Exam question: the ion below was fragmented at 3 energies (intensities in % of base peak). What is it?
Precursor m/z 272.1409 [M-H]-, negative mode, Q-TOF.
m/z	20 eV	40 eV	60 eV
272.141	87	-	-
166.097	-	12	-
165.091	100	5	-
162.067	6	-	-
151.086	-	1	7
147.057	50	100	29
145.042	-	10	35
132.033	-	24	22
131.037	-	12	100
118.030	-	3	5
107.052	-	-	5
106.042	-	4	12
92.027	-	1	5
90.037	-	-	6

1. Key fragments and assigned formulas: 166.097 C8H12N3O-, 147.057 C8H7N2O-, 132.033 C7H4N2O-, 106.042 C5H4N3-
2. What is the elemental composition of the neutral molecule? C15H19N3O2
3. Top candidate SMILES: N(Cc1cccc(O)c1)c1nnc(C2CCCCC2)o1
